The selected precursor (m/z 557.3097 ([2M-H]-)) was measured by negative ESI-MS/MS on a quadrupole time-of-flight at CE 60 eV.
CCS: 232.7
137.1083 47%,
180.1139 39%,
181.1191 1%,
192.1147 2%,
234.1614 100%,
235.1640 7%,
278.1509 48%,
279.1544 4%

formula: C14H21N3O3
smiles: CCCn1nc(C)c(C(=O)N2CCC(C(=O)O)C2)c1C
name: 1-(3,5-dimethyl-1-propyl-1H-pyrazole-4-carbonyl)pyrrolidine-3-carboxylic acid
